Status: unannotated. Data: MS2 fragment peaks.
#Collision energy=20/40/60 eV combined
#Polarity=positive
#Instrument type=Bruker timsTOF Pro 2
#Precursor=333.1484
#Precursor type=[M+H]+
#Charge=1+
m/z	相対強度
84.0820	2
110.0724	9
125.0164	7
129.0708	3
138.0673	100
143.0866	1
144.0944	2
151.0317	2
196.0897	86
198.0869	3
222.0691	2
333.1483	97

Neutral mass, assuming [M+H]+: 333.1484 - 1.0073 = 332.1411 Da.
Against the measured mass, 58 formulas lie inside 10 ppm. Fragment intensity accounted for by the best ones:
C17H21ClN4O +2.2 ppm, 99%
C15H17FN6O2 +4.3 ppm, 100%
C10H18ClFN10 +6.9 ppm, 100%
Product-ion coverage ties C17H21ClN4O with C15H17FN6O2; formula assigned as C17H21ClN4O (+2.2 ppm, RDBE 9).
Identify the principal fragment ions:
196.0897 C11H15ClN+, loss of C6H7N3O
129.0708 C10H9+, loss of C7H13ClN4O
125.0164 C7H6Cl+, loss of C10H16N4O; chlorobenzyl
110.0724 C5H8N3+, loss of C12H14ClNO
Putative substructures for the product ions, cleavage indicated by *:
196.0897 *N1CCC(c2cccc(Cl)c2)CC1
125.0164 *C(*)c1cccc(Cl)c1
110.0724 *Nc1cc(C)n(C)n1
Record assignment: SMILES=C1CN(C(=O)Nc2cc(C)n(C)n2)CCC1c1cccc(Cl)c1; formula=C17H21ClN4O
